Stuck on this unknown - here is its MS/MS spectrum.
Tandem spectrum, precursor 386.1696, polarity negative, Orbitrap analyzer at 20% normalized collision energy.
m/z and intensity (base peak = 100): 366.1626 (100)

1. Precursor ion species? [M-H]-
2. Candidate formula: C18H24F3N3O3
3. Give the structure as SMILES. O=C(NC1CCN(C(=O)c2ccoc2)CC1)C1CCCN(CC(F)(F)F)C1
